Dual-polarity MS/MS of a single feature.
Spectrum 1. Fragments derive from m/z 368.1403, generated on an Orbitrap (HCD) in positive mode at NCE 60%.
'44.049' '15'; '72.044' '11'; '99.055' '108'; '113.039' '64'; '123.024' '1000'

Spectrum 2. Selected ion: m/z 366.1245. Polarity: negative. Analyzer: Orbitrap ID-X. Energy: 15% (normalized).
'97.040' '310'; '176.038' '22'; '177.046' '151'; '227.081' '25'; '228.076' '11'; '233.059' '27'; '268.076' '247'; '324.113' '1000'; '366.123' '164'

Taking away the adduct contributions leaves 367.1330 from 368.1403 as [M+H]+; 367.1318 from 366.1245 as [M-H]-.
Q: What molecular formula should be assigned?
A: C20H18FN3O3
Q: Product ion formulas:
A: from the [M+H]+ precursor, 123.024 C7H4FO+, 99.055 C4H7N2O+
Q: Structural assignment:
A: Cc1cc(NC(=O)C(Cc2ccccc2)NC(=O)c2cccc(F)c2)no1
